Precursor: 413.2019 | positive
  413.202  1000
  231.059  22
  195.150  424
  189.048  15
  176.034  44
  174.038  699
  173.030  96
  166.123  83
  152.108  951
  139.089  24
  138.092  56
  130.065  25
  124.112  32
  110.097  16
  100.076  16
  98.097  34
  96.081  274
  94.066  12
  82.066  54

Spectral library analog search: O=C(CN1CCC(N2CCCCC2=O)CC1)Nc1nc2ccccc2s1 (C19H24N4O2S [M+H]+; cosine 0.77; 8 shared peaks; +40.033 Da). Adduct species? [M+H]+. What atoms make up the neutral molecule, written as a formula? C22H28N4O2S. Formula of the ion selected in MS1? C22H29N4O2S+. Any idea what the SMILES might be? O=C(CN1CCC(N2CCCCC2=O)CC1)NC(c1ccccc1)c1nccs1. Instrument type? Bruker timsTOF Pro 2. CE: 20/40/60 eV combined. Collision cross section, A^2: 206.4.
